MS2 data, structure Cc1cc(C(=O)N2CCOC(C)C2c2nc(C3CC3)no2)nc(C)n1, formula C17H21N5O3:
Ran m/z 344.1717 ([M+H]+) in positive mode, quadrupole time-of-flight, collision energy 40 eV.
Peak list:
below 5%: m/z 100.0764 [C5H10NO+] 176.1190 [C10H14N3+] 178.0620 [C8H8N3O2+] 190.0985 [C10H12N3O+] 192.1143 [C10H14N3O+]
5-30%: m/z 84.0453 [C4H6NO+] 99.0684 123.0926 [C7H11N2+] 135.0564 [C7H7N2O+] 150.0678 [C7H8N3O+] 151.0880 [C8H11N2O+] 163.0873 [C9H11N2O+] 174.1037 [C10H12N3+] 178.0984 [C9H12N3O+] 189.1151 206.1297 [C11H16N3O+] 216.1133 [C12H14N3O+] 234.1244 [C12H16N3O2+]
above 30% of base peak: m/z 107.0613 [C6H7N2+] 109.0769 [C6H9N2+]
